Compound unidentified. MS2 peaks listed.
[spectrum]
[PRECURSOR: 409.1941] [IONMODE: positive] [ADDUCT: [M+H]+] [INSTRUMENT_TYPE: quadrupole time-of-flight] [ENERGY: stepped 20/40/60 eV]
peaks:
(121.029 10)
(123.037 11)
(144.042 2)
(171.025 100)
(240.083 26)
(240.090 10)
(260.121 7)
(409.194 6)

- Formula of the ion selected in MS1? C21H27F2N2O4+
- What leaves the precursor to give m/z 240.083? C9H15NO2
- Write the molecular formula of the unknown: C21H26F2N2O4
- Please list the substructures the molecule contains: amide; benzene ring; pyrrolidine
- Enter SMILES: O=C(C1CCCN1C(=O)c1ccccc1OC(F)F)N1CC(C2CCOCC2)C1
